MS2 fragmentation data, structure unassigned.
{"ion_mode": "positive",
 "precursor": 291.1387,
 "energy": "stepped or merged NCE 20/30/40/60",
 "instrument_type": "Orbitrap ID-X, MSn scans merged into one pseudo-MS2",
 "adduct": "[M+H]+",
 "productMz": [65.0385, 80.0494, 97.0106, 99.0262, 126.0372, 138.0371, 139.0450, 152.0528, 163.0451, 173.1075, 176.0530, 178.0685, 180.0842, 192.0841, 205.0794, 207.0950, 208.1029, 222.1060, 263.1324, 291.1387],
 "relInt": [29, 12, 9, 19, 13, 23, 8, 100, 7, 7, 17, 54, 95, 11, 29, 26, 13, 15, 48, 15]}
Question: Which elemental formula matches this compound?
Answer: C13H18N6S
Question: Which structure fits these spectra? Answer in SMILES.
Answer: Cn1nnnc1N1CCCC(c2nc3c(s2)CCC3)C1
